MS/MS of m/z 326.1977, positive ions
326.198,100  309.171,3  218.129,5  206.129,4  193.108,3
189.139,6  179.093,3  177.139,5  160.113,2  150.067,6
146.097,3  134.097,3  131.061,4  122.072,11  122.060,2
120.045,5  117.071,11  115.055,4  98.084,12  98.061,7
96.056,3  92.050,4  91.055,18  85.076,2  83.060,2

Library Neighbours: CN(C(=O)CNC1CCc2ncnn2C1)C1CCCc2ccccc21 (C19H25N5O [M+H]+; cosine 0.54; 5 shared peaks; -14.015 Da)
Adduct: [M+H]+
Candidate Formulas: C18H23N5O (+0.5 ppm), C14H29ClFN3O2 (-8.6 ppm), C18H28FNOS (+8.8 ppm), C15H27N5OS (-9.9 ppm); 21 CHNOPSFCl formulas within 10 ppm
Formula: C18H23N5O
Fragments: 122.072 C6H8N3+; 98.084 C5H10N2+; 91.055 C7H7+
Smiles: c1ccccc1CC1CN(C(=O)C2CCc3nncn3C2)CCN1
Instrument: Bruker timsTOF Pro 2
Collision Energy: stepped 20/40/60 eV
Ccs: 180.9
